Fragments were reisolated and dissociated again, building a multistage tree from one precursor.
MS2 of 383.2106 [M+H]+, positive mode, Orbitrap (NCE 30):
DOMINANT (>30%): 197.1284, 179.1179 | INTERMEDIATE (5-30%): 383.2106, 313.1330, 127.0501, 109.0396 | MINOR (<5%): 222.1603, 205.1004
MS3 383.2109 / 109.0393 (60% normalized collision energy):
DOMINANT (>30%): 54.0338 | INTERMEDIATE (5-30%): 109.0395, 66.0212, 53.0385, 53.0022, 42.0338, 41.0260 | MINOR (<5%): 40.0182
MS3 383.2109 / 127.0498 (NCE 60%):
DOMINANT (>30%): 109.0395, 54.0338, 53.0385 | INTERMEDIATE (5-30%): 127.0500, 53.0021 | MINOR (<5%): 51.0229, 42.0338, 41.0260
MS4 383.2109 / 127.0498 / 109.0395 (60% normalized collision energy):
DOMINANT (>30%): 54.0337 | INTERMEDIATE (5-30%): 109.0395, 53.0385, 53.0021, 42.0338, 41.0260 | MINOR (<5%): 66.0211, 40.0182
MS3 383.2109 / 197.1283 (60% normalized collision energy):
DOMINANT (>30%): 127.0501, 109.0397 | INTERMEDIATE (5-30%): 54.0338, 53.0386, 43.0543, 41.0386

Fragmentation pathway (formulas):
C18H31N4O3S+, minus C13H26N2O2S gives C5H5N2O+
What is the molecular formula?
C18H30N4O3S
SMILES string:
CCC(CC)n1nc(C(=O)N2CCN(C3CCS(=O)(=O)C3)CC2)cc1C
